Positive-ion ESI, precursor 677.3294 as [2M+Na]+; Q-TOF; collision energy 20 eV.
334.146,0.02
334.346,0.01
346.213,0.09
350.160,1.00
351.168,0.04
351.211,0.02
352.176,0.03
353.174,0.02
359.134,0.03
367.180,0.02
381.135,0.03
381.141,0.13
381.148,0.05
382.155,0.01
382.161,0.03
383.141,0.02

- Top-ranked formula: C17H21N5O2
